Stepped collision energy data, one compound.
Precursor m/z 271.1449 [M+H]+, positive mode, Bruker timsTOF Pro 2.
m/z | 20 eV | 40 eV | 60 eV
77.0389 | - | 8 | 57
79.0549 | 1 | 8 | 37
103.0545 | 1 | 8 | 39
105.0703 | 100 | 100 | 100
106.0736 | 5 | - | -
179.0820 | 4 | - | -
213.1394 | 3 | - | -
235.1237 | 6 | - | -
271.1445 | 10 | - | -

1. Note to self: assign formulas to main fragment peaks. 105.0703 C8H9+, 103.0545 C8H7+, 79.0549 C6H7+, 77.0389 C6H5+
2. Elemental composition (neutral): C16H18N2O2
3. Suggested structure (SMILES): Cc1ccccc1CNc1ccccc1NC(=O)CO
